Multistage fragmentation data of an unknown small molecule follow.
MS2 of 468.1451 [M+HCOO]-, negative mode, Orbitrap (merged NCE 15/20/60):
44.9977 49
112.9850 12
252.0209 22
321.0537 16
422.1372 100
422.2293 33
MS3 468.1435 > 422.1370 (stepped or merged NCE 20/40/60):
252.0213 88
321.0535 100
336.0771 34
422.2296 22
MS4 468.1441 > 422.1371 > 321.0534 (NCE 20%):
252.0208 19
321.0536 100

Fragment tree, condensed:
C23H23ClN5O4- -(CH2O2)-> C22H21ClN5O2- -(C5H11NO)-> C17H10ClN4O-
formula: C22H22ClN5O2
class: Organoheterocyclic compounds > Benzodiazepines > 1,4-benzodiazepines
smiles: N(CC)C(=O)CC1N=C(c2ccc(Cl)cc2)c2cc(OC)ccc2-n2c(C)nnc21
